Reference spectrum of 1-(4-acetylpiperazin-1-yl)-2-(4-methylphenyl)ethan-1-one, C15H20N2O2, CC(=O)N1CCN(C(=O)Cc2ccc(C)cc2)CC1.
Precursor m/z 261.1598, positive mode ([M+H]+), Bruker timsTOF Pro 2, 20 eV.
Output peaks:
86.060 0.05 | 87.092 0.17 | 105.070 0.24 | 129.103 1.00 | 219.149 0.06 | 261.159 0.13
CCS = 163.7
